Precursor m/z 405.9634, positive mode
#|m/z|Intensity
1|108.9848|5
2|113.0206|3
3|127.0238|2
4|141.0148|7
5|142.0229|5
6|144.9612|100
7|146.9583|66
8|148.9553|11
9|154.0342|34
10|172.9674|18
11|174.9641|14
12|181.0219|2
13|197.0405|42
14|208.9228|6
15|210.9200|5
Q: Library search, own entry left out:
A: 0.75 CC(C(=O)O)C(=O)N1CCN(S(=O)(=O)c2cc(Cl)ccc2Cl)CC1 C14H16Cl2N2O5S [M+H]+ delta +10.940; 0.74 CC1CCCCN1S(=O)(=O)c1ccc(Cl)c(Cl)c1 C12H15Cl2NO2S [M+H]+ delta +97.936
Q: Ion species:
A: [M+H]+
Q: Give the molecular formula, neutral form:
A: C14H7Cl2F2N3O3S
Q: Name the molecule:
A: 3,5-dichloro-N-[5-(3,4-difluorophenyl)-1,3,4-oxadiazol-2-yl]benzene-1-sulfonamide
Q: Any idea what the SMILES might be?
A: O=S(=O)(Nc1nnc(-c2ccc(F)c(F)c2)o1)c1cc(Cl)cc(Cl)c1
Q: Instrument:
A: Bruker timsTOF Pro 2
Q: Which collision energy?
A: 40 eV
Q: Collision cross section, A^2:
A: 189.3
